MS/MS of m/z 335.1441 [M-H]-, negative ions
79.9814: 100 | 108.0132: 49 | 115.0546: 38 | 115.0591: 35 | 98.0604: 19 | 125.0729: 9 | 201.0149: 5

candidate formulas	C17H24N2O3S (+1.8 ppm), C13H24N2O8 (-5.6 ppm), C18H25O4P (+6.9 ppm), C14H28N2O3S2 (-8.2 ppm); 50 CHNOPSFCl formulas within 10 ppm
formula	C17H24N2O3S
precursor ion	C17H23N2O3S-
rdbe	7
groups	amide, sulfonamide, benzene ring, piperidine
name	N-(2,3-dihydro-1H-inden-1-yl)-1-(ethanesulfonyl)piperidine-4-carboxamide
smiles	CCS(=O)(=O)N1CCC(C(=O)NC2CCc3ccccc32)CC1
instrument	Bruker timsTOF Pro 2
collision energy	60 eV
ccs	178.3
